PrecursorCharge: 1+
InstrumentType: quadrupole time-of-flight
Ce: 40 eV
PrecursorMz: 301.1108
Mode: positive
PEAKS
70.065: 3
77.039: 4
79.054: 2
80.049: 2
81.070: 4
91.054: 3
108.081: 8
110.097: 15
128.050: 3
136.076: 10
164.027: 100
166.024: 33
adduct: [M+H]+
precursor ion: C17H18ClN2O+
formula: C17H17ClN2O
rdbe: 10
smiles: C#CC1CCCN(C(=O)Cc2c[nH]c3cccc(Cl)c23)C1
